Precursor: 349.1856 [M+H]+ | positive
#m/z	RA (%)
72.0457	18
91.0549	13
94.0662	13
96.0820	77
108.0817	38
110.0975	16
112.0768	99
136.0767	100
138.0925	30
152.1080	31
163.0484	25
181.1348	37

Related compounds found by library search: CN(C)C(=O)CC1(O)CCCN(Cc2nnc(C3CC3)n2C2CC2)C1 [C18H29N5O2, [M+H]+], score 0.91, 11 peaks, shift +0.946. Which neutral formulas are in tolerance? C13H28F3N2O3P (-1.8 ppm), C15H23F3N4O2 (+2.9 ppm), C15H26F2N4OS (-3.5 ppm), C21H21FN4 (+9.5 ppm), C13H22F6N4 (+9.9 ppm); 43 CHNOPSFCl formulas within 10 ppm. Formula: C15H23F3N4O2. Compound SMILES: CN(C)C(=O)CC1(O)CCCN(Cc2nccn2CC(F)(F)F)C1. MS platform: Bruker timsTOF Pro 2. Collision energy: 60 eV. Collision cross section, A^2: 174.2.
